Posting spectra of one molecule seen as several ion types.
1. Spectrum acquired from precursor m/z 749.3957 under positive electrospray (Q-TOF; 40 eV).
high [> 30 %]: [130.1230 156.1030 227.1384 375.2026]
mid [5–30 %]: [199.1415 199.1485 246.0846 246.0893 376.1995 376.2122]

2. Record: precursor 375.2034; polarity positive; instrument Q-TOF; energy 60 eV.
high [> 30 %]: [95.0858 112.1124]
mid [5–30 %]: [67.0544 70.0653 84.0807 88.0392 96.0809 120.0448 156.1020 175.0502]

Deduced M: 374.1942 from 749.3957 as [2M+H]+, 374.1961 from 375.2034 as [M+H]+.
1. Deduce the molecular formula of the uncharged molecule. C19H26N4O4
2. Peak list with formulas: from the [2M+H]+ precursor, 375.2026 C19H27N4O4+; 246.0893 C12H12N3O3+; 156.1030 C8H14NO2+; 130.1230 C7H16NO+
3. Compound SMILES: C(=O)(NC(C)c1nc(-c2ccccc2OC)no1)N1CCC(C(C)O)CC1
